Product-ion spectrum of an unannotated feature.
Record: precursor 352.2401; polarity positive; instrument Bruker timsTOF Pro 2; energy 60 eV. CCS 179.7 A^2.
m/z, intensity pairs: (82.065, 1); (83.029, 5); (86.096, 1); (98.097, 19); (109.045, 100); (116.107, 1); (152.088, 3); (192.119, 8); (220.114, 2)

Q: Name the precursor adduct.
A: [M+H]+
Q: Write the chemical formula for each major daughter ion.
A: 192.119 C12H15FN+, 109.045 C7H6F+, 98.097 C6H12N+
Q: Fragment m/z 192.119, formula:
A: C12H15FN+
Q: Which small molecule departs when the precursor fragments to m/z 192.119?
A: C7H16N2O2
Q: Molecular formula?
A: C19H30FN3O2
Q: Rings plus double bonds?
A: 6
Q: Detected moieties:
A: amide, alcohol, tertiary amine, benzene ring, piperidine, aryl fluoride
Q: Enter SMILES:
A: CN(C)CC(C)(O)CNC(=O)C1CCCN(Cc2cccc(F)c2)C1
Q: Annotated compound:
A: N-[3-(dimethylamino)-2-hydroxy-2-methylpropyl]-1-[(3-fluorophenyl)methyl]piperidine-3-carboxamide
